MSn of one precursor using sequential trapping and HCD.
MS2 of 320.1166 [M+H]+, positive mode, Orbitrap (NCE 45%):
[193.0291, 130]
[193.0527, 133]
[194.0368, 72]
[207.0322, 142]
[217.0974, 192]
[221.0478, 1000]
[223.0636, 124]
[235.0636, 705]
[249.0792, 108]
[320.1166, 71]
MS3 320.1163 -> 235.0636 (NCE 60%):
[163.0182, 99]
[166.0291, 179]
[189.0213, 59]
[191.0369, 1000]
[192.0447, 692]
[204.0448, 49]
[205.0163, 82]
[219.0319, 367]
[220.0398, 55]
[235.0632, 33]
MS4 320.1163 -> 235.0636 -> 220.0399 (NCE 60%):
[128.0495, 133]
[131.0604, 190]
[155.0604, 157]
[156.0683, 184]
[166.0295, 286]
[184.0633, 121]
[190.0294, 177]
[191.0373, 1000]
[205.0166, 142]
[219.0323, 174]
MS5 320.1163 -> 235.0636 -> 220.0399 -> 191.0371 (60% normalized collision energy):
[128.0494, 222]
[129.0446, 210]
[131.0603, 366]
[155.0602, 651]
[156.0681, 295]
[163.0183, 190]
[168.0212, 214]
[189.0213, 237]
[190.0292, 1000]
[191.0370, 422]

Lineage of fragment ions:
C16H19ClN3O2+ -(C4H7NO)-> C12H12ClN2O+ -(CH3)-> C11H9ClN2O+ -(CHO)-> C10H8ClN2+
FORMULA	C16H18ClN3O2
SMILES	COc1ccc2ncc(Cl)c(N(C)CC(=O)NC3CC3)c2c1
